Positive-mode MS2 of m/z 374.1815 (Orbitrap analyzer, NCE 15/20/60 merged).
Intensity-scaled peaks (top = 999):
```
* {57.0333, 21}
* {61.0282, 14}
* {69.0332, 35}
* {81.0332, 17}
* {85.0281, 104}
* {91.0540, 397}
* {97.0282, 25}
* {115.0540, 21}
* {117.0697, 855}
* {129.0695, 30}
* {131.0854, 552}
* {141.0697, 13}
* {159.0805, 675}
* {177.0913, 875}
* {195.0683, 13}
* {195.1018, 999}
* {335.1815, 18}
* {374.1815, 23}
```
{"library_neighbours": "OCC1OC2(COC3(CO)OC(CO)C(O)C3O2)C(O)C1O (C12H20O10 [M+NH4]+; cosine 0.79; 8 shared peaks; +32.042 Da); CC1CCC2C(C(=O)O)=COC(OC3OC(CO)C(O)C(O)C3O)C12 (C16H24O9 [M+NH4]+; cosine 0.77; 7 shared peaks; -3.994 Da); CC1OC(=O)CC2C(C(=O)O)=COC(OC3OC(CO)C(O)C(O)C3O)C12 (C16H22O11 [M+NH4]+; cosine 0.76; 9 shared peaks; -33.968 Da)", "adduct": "[M+NH4]+", "formula": "C17H24O8", "precursor_ion": "C17H28NO8+", "fragments": "195.1018 C11H15O3+; 177.0913 C11H13O2+; 117.0697 C9H9+", "diagnostic_ions": "91.0540 = benzyl/tropylium", "class": "Fatty acyl glycosides", "smiles": "O=C(O)CC(CCc1ccccc1)OC1OC(CO)C(O)C(O)C1O", "main_family": "Lamiaceae"}
